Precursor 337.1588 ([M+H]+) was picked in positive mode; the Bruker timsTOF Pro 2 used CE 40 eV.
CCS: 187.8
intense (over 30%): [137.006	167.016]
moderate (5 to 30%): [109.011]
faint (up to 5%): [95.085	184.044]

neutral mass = 336.1508
precursor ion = C17H25N2O3S+
fragments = 167.016 C8H7O2S+, 137.006 C7H5OS+, 109.011 C6H5S+
formula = C17H24N2O3S
rdbe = 7
groups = amide; lactam; thiophene
smiles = CC(C)(C)C1NC(=O)CCC1NC(=O)c1cc2c(s1)CCOC2
